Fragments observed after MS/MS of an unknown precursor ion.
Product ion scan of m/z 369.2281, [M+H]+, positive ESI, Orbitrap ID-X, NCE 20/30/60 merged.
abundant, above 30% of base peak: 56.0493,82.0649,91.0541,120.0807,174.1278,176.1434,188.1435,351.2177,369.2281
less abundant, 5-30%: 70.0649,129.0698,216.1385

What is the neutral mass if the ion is [M+H]+? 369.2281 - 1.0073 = 368.2208 Da.
Tolerance 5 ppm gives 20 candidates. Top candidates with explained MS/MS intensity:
C21H28N4O2 -1.1 ppm, 100%
C16H29ClN8 +1.2 ppm, 79%
C14H28N10S -3.0 ppm, 74%
C14H25FN10O +3.1 ppm, 79%
C18H29FN4O3 -4.2 ppm, 79%
Flag: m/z 351.2177 has no C16H29ClN8-derived formula; C21H28N4O2 gives C21H27N4O+.
Going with C21H28N4O2 here - most fragments fit it, -1.1 ppm off, RDBE 10.
Proposed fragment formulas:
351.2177 C21H27N4O+, loss of water (H2O)
216.1385 C14H18NO+, loss of C7H11N3O
188.1435 C13H18N+, loss of C8H11N3O2
176.1434 C12H18N+, loss of C9H11N3O2
174.1278 C12H16N+, loss of C9H13N3O2
120.0807 C8H10N+, loss of C13H19N3O2
91.0541 C7H7+, loss of C14H22N4O2; benzyl/tropylium
82.0649 C5H8N+, loss of C16H21N3O2
56.0493 C3H6N+, loss of C18H23N3O2
Putative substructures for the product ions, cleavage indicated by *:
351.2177 *C1(Cc2cn(CC(=O)N3CCC(Cc4ccccc4)CC3)nn2)CCC1
216.1385 *CC(=O)N1CCC(Cc2ccccc2)CC1
176.1434 *N1CCC(Cc2ccccc2)CC1
174.1278 *N1CCC(Cc2ccccc2)CC1
So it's O=C(Cn1cc(CC2(O)CCC2)nn1)N1CCC(Cc2ccccc2)CC1, which fits C21H28N4O2.
